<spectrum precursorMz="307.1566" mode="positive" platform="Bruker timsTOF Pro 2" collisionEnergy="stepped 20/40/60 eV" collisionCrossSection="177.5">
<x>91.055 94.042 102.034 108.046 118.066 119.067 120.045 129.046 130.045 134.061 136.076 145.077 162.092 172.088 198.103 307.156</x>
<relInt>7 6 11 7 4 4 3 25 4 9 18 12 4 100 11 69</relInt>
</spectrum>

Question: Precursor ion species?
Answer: [M+H]+
Question: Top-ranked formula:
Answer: C18H18N4O
Question: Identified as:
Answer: 4-[4-(quinoxalin-2-yl)piperazin-1-yl]phenol
Question: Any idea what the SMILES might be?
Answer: Oc1ccc(N2CCN(c3cnc4ccccc4n3)CC2)cc1
